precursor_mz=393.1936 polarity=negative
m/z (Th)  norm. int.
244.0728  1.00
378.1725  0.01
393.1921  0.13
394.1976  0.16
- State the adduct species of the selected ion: [M-H]-
- Formulas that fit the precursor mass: C15H31F4N2O3P (+0.1 ppm), C22H26N4O3 (+1.0 ppm), C20H33F3S2 (+8.4 ppm); 71 CHNOPSFCl formulas within 10 ppm
- Which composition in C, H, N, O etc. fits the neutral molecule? C22H26N4O3
- Assign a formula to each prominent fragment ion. 244.0728 C12H10N3O3-
- Enter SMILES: CCn1c(=O)[nH]c2cc(C(=O)NCC(N)c3ccc(C(C)C)cc3)ccc2c1=O
- Instrument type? Bruker timsTOF Pro 2
- CE: 40 eV
- Collision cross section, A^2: 215.5
